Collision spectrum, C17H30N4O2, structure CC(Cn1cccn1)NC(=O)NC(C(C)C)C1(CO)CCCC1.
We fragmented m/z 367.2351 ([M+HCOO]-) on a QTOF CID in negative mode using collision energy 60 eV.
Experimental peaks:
67.0298 19
97.0650 100
98.0607 71
Ion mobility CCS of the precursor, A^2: 199.4
